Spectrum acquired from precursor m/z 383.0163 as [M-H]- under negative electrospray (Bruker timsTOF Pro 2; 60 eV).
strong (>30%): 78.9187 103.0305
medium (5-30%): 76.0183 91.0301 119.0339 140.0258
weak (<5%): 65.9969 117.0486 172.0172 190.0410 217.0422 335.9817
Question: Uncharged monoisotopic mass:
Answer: 384.0222
Question: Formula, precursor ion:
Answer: C17H12BrN4O2-
Question: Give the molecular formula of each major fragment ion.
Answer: 103.0305 C6H3N2-; 91.0301 C5H3N2-; 78.9187 Br-
Question: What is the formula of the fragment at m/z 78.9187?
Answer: Br-
Question: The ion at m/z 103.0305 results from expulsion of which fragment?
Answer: C11H9BrN2O2
Question: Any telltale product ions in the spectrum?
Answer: 78.9187 = bromide
Question: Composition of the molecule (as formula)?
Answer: C17H13BrN4O2
Question: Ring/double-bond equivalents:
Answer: 13
Question: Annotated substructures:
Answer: amide; lactam; nitrile; benzene ring; pyridine; piperazine; aryl bromide
Question: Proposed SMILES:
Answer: c1(C(=O)N2CCNC(=O)C2c2ccc(Br)cc2)ccc(C#N)cn1
